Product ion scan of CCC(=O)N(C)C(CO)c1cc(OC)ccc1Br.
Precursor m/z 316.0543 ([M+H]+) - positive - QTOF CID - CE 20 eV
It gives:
316.0542/10
298.0442/18
260.0288/12
242.0179/50
228.9860/46
150.0679/37
122.0730/14
121.0644/3
88.0760/100
